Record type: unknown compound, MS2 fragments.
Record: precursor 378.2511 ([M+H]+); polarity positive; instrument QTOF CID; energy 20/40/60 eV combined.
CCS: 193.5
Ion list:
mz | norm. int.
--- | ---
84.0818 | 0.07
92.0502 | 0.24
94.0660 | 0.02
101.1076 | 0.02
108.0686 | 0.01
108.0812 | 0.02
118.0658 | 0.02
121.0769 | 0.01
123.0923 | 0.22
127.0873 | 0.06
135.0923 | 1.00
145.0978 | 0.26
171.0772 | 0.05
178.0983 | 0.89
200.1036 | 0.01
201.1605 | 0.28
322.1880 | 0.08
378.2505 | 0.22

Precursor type [M+H]+; M(neutral) = 378.2511 - 1.0073 = 377.2438 Da.
Formula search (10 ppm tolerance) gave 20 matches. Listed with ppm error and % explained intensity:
C19H31N5O3 +3.0 ppm, 100%
C17H28FN9 -3.6 ppm, 81%
C19H31F4N3 -4.2 ppm, 79%
C24H31N3O -7.7 ppm, 79%
With C19H31N5O3, the peak at m/z 201.1605 becomes C10H21N2O2+; with C17H28FN9 it stays unassigned.
C19H31N5O3 was retained as the molecular formula: +3.0 ppm, RDBE 7, best fragment agreement.
With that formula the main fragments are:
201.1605 C10H21N2O2+, loss of C9H11N3O
178.0983 C9H12N3O+, loss of C10H20N2O2
145.0978 C6H13N2O2+, loss of C13H19N3O
135.0923 C8H11N2+, loss of C11H21N3O3
92.0502 C6H6N+, loss of C13H26N4O3
Fragment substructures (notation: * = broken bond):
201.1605 *N1CCCC(NC(=O)OC(C)(C)C)C1
178.0983 *C(=O)NCc1cccnc1N(C)C
145.0978 *OC(=O)NC1CCCN(*)C1
135.0923 *Cc1cccnc1N(C)C
Best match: CN(C)c1ncccc1CNC(=O)N1CCCC(NC(=O)OC(C)(C)C)C1 [C19H31N5O3]
